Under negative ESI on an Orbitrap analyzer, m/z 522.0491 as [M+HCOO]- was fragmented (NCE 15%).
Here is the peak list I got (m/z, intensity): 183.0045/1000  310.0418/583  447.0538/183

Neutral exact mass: 477.0510. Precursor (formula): C20H17ClN5O8S-. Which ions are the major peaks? 310.0418 C13H13ClN3O2S-. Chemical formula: C19H16ClN5O6S. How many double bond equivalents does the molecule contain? 14. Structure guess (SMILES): O=[N+]([O-])c1ccc(S(=O)(=O)N2CCN(c3ccnc4cc(Cl)ccc34)CC2)c([N+](=O)[O-])c1. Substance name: VR23.
